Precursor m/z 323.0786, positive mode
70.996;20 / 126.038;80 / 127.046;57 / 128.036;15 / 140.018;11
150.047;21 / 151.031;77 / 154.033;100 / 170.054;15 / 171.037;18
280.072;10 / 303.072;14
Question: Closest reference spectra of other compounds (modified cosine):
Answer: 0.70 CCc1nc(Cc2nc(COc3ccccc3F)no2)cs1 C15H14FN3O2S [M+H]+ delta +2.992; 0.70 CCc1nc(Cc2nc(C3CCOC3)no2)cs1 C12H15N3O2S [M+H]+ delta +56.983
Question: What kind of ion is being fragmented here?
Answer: [M+H]+
Question: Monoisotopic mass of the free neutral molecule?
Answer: 322.0700
Question: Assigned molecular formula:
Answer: C14H12F2N4OS
Question: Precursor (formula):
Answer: C14H13F2N4OS+
Question: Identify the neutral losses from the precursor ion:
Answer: FH (hydrogen fluoride) to 303.072
Question: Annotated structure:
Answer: CCc1nc(C)c(-c2nc(-c3ccc(C(F)F)nc3)no2)s1
Question: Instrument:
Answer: Bruker timsTOF Pro 2
Question: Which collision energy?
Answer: 40 eV
